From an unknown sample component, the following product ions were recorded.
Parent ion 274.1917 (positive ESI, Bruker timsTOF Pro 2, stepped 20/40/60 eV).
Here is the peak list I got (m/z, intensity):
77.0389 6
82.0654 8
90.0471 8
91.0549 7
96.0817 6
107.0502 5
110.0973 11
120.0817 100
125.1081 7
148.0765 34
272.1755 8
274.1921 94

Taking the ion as [M+H]+, the neutral mass is 274.1917 - 1.0073 = 273.1844 Da.
There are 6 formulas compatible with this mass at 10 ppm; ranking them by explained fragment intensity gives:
C16H23N3O +1.1 ppm, 96%
C9H20FN9 +6.8 ppm, 81%
C13H24FN3O2 -3.0 ppm, 20%
C14H28NO2P -4.9 ppm, 16%
Assigning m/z 148.0765 as C9H10NO+ works for C16H23N3O; the same peak has no subformula in C9H20FN9.
Most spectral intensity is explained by C16H23N3O; it sits at +1.1 ppm with RDBE 7.
Sub-formulas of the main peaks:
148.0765 C9H10NO+, loss of C7H14N2
125.1081 C7H13N2+, loss of C9H11NO
120.0817 C8H10N+, loss of C8H14N2O
110.0973 C7H12N+, loss of C9H12N2O
91.0549 C7H7+, loss of C9H17N3O; benzyl/tropylium
90.0471 C7H6+, loss of C9H18N3O
82.0654 C5H8N+, loss of C11H16N2O
Each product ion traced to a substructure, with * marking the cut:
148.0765 *Cc1ccc(C(=O)NC)cc1
125.1081 *N1CC2CCN(C)C2C1
110.0973 *CC1CCN(C)C1C*
91.0549 *Cc1ccc(*)cc1
Our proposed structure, O=C(NC)c1ccc(CN2CC3CCN(C)C3C2)cc1, matches the formula C16H23N3O.
